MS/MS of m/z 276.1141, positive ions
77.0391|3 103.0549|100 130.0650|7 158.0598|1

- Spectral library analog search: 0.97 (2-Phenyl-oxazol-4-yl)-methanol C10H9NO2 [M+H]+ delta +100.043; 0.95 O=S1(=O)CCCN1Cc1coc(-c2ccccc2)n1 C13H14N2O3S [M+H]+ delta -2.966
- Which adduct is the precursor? [M+H]+
- Candidate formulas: C7H14FN9S (-3.2 ppm), C17H13N3O (+3.5 ppm), C6H19ClFN7S (-9.8 ppm); 24 CHNOPSFCl formulas within 10 ppm
- Identify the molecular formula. C17H13N3O
- Precursor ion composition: C17H14N3O+
- Motif-indicating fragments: 77.0391 = phenyl
- What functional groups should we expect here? aniline nitrogen, nitrile, benzene ring
- Elucidated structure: N#Cc1ccccc1NCc1coc(-c2ccccc2)n1
- Instrument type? Bruker timsTOF Pro 2
- Which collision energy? 40 eV
- CCS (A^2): 160.6
